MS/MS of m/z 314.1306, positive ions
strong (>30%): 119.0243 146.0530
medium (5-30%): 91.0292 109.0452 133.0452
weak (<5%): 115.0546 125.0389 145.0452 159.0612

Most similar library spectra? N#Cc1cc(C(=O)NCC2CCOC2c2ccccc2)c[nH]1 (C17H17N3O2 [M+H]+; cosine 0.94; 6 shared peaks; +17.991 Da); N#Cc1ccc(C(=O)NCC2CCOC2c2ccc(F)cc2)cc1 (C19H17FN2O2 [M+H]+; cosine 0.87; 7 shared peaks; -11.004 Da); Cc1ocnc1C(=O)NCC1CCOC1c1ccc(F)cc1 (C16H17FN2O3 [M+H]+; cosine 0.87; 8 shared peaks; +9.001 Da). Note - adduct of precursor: [M+H]+. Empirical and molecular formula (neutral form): C17H16FN3O2. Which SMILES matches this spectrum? N#Cc1cc(C(=O)NCC2CCOC2c2ccc(F)cc2)c[nH]1. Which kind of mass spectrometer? Bruker timsTOF Pro 2. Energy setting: 60 eV. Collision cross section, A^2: 180.0.
